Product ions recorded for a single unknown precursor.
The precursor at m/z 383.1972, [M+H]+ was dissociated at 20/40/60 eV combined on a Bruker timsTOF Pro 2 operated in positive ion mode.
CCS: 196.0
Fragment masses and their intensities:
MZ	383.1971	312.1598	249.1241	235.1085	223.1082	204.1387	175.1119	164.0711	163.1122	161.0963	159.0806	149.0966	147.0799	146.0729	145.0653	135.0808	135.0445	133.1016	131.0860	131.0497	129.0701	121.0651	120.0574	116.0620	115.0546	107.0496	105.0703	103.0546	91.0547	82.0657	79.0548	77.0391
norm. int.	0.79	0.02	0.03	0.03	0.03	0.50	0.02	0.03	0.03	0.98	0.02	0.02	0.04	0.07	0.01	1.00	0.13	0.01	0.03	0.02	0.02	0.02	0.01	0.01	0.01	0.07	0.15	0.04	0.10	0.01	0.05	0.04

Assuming [M+H]+, subtracting the adduct gives 383.1972 - 1.0073 = 382.1899 Da for the neutral.
My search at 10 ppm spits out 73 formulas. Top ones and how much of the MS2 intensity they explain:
C15H26N8O2S -0.1 ppm, 100%
C22H26N2O4 +1.7 ppm, 99%
C17H27ClN6O2 +4.0 ppm, 100%
C16H27N6O3P +4.4 ppm, 100%
Fragment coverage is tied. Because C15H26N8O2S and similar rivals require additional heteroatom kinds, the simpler C22H26N2O4 is chosen (+1.7 ppm; RDBE 11).
Product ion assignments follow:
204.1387 C13H18NO+, loss of C9H9NO3
161.0963 C11H13O+, loss of C11H14N2O3
135.0808 C9H11O+, loss of C13H16N2O3
135.0445 C8H7O2+, loss of C14H20N2O2
105.0703 C8H9+, loss of C14H18N2O4
Give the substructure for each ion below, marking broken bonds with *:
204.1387 *C(C)N1CCCc2cc(OC)ccc2C1
161.0963 *CCCc1cc(OC)ccc1C*
135.0445 *Cc1ccc(C(=O)O)cc1
Match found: C22H26N2O4 / COc1ccc2c(c1)CCCN(C(C)C(=O)NCc1ccc(C(=O)O)cc1)C2
